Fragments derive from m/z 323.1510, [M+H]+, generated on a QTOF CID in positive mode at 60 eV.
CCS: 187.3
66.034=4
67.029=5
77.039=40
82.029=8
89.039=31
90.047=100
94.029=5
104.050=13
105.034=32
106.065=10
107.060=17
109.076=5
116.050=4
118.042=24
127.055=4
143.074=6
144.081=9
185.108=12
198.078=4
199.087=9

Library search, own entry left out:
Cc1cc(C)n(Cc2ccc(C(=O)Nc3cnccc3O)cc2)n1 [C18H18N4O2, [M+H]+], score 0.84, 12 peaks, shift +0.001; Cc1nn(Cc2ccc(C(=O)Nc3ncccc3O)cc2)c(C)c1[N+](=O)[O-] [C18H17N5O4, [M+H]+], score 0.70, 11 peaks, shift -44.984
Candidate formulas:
C11H18N10S (+0.2 ppm), C18H18N4O2 (+2.3 ppm), C15H28ClO3P (-8.5 ppm), C15H19F5N2 (-9.7 ppm); 39 CHNOPSFCl formulas within 10 ppm
Proposed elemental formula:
C18H18N4O2
Identify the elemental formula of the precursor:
C18H19N4O2+
Diagnostic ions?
105.034 = benzoyl; 77.039 = phenyl
Substructures:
amide, benzene ring, pyridine, pyrazole
Annotated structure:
Cc1cc(C)n(Cc2ccc(C(=O)Nc3ncccc3O)cc2)n1
